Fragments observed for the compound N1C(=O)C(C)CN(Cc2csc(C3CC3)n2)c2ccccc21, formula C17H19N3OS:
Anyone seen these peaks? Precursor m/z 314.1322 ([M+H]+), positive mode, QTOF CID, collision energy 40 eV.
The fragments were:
68.0505 ... 0.04 "C4H6N+";
70.9961 ... 0.23;
119.0611 ... 0.05 "C7H7N2+";
126.0378 ... 0.04 "C6H8NS+";
133.0768 ... 0.06 "C8H9N2+";
138.0378 ... 1.00 "C7H8NS+";
157.0770 ... 0.03 "C10H9N2+";
195.0922 ... 0.03
